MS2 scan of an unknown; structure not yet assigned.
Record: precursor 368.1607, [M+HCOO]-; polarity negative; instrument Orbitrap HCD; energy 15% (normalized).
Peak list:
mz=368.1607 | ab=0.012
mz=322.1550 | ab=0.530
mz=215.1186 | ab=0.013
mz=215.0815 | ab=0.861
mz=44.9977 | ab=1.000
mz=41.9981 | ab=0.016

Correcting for [M+HCOO]-, the parent compound comes out at 368.1607 - 44.9982 = 323.1625 Da.
Accurate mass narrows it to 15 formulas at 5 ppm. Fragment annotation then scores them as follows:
C14H22ClN7 -0.1 ppm, 100%
C11H25N5O4S -0.7 ppm, 100%
C9H19F2N9O2 -1.5 ppm, 100%
C19H21N3O2 -2.7 ppm, 100%
C17H20F3N3 +4.8 ppm, 100%
The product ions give C19H21N3O2 and C14H22ClN7 the same support; formula: C19H21N3O2 (-2.7 ppm, RDBE 11).
Assign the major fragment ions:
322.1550 C19H20N3O2-, loss of formic acid from the adduct (CH2O2)
215.0815 C12H11N2O2-, loss of C8H11NO2
Bond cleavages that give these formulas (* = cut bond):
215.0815 *C(=O)NCC(O)c1ccc2c(ccn2C)c1
Compound: c1cccc(C)c1NC(=O)NCC(O)c1ccc2c(ccn2C)c1; Formula: C19H21N3O2
